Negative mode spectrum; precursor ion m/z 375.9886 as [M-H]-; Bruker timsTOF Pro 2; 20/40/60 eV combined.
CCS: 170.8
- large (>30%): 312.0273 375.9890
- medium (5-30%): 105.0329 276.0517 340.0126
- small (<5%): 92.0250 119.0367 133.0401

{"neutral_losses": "ClH (hydrogen chloride) to 340.0126", "formula": "C12H7ClF3N5O2S", "groups": "aniline nitrogen; sulfonamide; benzene ring; pyrimidine; trifluoromethyl; aryl chloride", "smiles": "O=S(=O)(Nc1nc2ncccn2n1)c1c(Cl)cccc1C(F)(F)F"}
